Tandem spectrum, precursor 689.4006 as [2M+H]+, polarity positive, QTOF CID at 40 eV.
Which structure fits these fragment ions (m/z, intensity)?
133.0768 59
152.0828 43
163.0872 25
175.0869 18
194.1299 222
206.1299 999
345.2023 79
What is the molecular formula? C17H24N6O2
Main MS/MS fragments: 345.2023 C17H25N6O2+, 206.1299 C11H16N3O+, 194.1299 C10H16N3O+, 152.0828 C7H10N3O+, 133.0768 C8H9N2+
Deduced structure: Cc1cc(C(=O)NCC2CCC(=O)N(C)C2c2cnn(C)c2)nn1C
